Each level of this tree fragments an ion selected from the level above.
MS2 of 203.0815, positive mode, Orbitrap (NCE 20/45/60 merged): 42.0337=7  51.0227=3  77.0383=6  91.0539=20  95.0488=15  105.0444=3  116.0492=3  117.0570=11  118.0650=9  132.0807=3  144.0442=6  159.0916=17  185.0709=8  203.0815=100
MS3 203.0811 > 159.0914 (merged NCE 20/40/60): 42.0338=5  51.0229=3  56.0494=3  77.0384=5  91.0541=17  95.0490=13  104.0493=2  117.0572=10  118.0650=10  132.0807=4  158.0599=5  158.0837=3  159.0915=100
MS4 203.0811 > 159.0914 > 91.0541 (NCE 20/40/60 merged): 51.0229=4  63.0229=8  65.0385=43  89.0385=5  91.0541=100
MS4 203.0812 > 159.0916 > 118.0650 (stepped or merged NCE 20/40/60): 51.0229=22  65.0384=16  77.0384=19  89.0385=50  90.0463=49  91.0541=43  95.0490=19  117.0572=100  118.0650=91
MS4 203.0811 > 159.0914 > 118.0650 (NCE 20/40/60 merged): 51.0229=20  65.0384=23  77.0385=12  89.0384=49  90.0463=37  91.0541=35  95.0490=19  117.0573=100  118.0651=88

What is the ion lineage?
C11H11N2O2+ -(CO2)-> C10H11N2+ -(C2H3N)-> C8H8N+
C11H11N2O2+ -(CO2)-> C10H11N2+ -(C2H3N)-> C8H8N+
1. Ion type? [M+H]+
2. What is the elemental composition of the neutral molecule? C11H10N2O2
3. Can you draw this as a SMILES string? Cc1nn(-c2ccccc2)cc1C(=O)O
